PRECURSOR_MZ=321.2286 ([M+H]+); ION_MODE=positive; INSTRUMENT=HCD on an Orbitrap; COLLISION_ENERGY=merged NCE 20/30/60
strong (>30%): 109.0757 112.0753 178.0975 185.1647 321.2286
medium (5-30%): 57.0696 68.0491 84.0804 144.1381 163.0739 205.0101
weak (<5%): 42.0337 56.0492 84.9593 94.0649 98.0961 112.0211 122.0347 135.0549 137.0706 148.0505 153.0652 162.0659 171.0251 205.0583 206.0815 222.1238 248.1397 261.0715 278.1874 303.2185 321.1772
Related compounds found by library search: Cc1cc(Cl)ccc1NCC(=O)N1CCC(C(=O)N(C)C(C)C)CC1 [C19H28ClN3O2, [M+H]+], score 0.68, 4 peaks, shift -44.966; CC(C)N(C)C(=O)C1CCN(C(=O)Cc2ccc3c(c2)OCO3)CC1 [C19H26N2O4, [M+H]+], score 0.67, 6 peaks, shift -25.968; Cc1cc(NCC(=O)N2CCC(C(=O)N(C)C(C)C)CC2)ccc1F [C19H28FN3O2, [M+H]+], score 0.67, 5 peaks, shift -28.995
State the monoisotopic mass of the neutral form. 320.2212
Formula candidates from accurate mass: C17H28N4O2 (+0.3 ppm), C10H28N10S (-1.8 ppm), C16H32O6 (+4.5 ppm), C15H33N2O3P (-4.9 ppm); 7 CHNOPSFCl formulas within 5 ppm
Which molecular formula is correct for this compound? C17H28N4O2
rdbe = 6
Translate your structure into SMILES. Cc1n[nH]c(C)c1CC(=O)N1CCC(C(=O)NCC(C)C)CC1
